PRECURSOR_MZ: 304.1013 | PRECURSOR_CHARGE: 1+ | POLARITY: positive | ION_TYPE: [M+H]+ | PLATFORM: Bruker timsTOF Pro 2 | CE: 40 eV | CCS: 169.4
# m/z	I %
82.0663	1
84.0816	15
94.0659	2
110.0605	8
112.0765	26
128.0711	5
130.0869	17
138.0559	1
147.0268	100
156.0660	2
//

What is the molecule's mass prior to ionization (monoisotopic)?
303.0929
Which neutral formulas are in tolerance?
C6H13ClF3N9 (+1.9 ppm), C14H11F2N5O (+2.8 ppm), C16H17NO3S (+3.7 ppm), C17H10FN5 (+6.6 ppm), C13H13N5O4 (-9.0 ppm); 43 CHNOPSFCl formulas within 10 ppm
Suggest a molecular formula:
C16H17NO3S
Calculated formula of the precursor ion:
C16H18NO3S+
Fragment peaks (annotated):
147.0268 C9H7S+; 130.0869 C6H12NO2+; 112.0765 C6H10NO+
Compound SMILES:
O=C(O)C1CCN(C(=O)Cc2csc3ccccc23)CC1
